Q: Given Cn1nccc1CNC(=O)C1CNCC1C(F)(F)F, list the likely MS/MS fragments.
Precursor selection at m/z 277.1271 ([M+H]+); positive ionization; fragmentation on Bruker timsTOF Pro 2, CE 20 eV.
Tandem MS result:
95.063[100] 277.130[71][C11H16F3N4O+] 166.047[65][C6H7F3NO+] 259.116[25][C11H14F3N4+] 174.041[5]
Ion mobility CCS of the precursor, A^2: 157.4
